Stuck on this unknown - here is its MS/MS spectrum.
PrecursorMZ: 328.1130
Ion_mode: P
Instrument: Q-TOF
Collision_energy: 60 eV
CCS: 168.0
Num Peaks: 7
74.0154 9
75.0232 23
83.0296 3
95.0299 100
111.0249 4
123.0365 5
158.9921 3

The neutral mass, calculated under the [M+H]+ assumption, is 328.1130 - 1.0073 = 327.1057 Da.
With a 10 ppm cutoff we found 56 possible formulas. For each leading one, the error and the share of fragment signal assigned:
C14H18FN3O3S +1.3 ppm, 100%
C9H13F4N7O2 -2.9 ppm, 100%
C8H19FN7O2PS +4.5 ppm, 100%
C10H17F3N5O2P -4.5 ppm, 100%
Tied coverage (C14H18FN3O3S / C9H13F4N7O2). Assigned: C14H18FN3O3S | +1.3 ppm | RDBE 7
Peak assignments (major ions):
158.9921 C6H4FO2S+, loss of C8H15N3O
95.0299 C6H4F+, loss of C8H15N3O3S
75.0232 C6H3+, loss of C8H16FN3O3S
Substructures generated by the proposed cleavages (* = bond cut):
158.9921 *S(=O)(=O)c1ccccc1F
95.0299 *c1ccccc1F
75.0232 *c1ccccc1*
Identified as N-ethyl-2-fluoro-N-[(5-propyl-1,2,4-oxadiazol-3-yl)methyl]benzene-1-sulfonamide (C14H18FN3O3S); SMILES: CCN(Cc1noc(CCC)n1)S(=O)(=O)c1ccccc1F
